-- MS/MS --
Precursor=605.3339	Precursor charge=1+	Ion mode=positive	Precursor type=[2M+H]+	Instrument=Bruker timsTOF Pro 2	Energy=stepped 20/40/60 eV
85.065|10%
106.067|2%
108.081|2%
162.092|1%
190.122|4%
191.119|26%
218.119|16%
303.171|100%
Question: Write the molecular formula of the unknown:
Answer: C17H22N2O3
Question: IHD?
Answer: 8
Question: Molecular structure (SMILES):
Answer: CC1(C(=O)Nc2cccc(CN3CCCC3=O)c2)CCCO1
